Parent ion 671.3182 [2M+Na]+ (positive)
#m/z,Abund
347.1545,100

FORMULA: C17H22F2N2O2
INSTRUMENT: Bruker timsTOF Pro 2
COLLISION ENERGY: 40 eV
CCS: 252.0
